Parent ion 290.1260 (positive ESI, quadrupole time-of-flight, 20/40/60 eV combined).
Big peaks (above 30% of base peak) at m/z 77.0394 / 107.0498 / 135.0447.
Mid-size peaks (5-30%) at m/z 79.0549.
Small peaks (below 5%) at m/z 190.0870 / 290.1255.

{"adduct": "[M+H]+", "neutral_mass": "289.1175", "formula": "C13H15N5O3", "precursor_ion": "C13H16N5O3+", "fragments": "190.0870 C11H12NO2+; 135.0447 C8H7O2+; 107.0498 C7H7O+; 79.0549 C6H7+; 77.0394 C6H5+", "groups": "amide; morpholine; furan", "smiles": "O=C(c1ccoc1C1CC1)N1CCOC(c2nnn[nH]2)C1"}
